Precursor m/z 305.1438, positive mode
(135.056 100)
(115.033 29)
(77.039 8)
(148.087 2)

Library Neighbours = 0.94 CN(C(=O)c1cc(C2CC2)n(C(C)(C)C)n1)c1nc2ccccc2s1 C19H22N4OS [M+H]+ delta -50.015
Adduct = [M+H]+
Formula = C15H20N4OS
Smiles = CN(C(=O)c1cc(C2CC2)n(C(C)(C)C)n1)c1nccs1
Instrument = Bruker timsTOF Pro 2
Collision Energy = 40 eV
Ccs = 172.3
